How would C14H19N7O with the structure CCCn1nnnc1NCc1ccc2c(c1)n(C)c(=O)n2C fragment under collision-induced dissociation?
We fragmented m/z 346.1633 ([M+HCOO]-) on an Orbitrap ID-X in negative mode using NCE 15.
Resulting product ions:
	42.0093 0.08
	44.9977 0.24
	300.1569 1.00
